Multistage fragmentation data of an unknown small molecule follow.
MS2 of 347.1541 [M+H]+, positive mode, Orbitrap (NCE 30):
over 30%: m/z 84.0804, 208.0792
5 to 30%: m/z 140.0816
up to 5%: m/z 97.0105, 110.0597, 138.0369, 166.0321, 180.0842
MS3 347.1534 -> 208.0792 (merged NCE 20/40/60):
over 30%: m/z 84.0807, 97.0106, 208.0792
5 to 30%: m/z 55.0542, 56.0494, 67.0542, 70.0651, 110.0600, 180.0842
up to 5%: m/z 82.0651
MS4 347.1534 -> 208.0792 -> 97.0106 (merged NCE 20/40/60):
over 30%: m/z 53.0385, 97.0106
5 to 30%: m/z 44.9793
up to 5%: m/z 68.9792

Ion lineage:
C17H23N4O2S+ -(C6H9N3O)-> C11H14NOS+ -(C6H9NO)-> C5H5S+
Elemental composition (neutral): C17H22N4O2S. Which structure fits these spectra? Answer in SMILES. C1CCN(C(=O)Cc2cccs2)CC1Oc1nccnc1N(C)C.
